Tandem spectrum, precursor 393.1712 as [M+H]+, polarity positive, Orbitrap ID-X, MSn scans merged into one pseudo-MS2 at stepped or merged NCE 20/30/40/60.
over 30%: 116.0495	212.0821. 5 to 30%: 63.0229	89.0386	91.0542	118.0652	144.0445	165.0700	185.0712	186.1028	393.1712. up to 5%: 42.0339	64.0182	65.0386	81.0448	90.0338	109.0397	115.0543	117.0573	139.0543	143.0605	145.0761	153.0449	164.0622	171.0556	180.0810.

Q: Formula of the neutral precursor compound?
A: C25H20N4O
Q: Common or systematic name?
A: TrkA-IN-1
Q: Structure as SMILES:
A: c1(NC(=O)NC2c3ccccc3-c3ccccc32)cnc(C)nc1-c1ccccc1
